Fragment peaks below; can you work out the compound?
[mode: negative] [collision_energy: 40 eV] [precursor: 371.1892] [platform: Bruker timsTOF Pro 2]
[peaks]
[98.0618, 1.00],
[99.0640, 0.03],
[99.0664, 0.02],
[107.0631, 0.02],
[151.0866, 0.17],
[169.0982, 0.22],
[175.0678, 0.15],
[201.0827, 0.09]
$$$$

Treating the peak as [M-H]- leaves a neutral of 371.1892 + 1.0073 = 372.1965 Da.
Of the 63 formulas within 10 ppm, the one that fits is C20H25FN4O2 (+0.9 ppm, RDBE 10).
Assign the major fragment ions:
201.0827 C12H10FN2-, loss of C8H14N2O2
175.0678 C10H8FN2-, loss of C10H16N2O2
169.0982 C8H13N2O2-, loss of C12H11FN2
151.0866 C8H11N2O-, loss of C12H13FN2O
98.0618 C5H8NO-, loss of C15H16FN3O
Compound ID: N-{1-[1-(4-fluorophenyl)-5-methyl-1H-pyrazol-4-yl]ethyl}-3-[(2-methylcyclopropyl)formamido]propanamide; molecular formula C20H25FN4O2; SMILES Cc1c(C(C)NC(=O)CCNC(=O)C2CC2C)cnn1-c1ccc(F)cc1
